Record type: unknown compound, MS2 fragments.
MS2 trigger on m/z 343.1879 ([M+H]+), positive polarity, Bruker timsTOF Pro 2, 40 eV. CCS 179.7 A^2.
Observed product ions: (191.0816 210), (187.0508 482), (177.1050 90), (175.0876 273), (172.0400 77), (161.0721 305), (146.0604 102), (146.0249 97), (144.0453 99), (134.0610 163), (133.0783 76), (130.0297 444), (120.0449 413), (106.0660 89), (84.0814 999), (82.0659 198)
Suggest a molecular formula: C17H22N6O2
Structure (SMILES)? CCNC(=O)c1ccc(NC(=O)c2cn(C3CCNCC3)nn2)cc1
